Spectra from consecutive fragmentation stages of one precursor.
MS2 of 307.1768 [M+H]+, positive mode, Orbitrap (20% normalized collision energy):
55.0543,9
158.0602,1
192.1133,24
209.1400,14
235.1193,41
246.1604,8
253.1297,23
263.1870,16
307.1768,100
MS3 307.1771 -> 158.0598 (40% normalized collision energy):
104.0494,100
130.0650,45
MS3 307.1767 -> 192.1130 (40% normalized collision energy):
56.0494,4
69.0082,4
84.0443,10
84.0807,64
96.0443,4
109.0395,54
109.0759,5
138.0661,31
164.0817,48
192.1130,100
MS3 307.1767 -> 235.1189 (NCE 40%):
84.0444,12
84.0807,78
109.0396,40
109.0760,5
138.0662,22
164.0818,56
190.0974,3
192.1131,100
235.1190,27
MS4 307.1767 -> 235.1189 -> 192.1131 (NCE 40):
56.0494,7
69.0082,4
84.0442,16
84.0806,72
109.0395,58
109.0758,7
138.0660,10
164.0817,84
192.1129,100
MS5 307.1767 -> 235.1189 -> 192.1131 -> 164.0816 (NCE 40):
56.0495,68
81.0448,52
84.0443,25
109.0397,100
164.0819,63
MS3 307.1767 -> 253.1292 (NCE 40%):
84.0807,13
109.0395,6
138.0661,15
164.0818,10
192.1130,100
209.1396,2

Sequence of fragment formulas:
C15H23N4O3+ -(C5H9NO2)-> C10H14N3O+
C15H23N4O3+ -(C4H8O)-> C11H15N4O2+ -(CHNO)-> C10H14N3O+ -(C2H4)-> C8H10N3O+
C15H23N4O3+ -(C4H6)-> C11H17N4O3+
FORMULA	C15H22N4O3
SMILES	Cc1cc(=O)[nH]c(N2CCCC(NC(=O)OCC3CC3)C2)n1
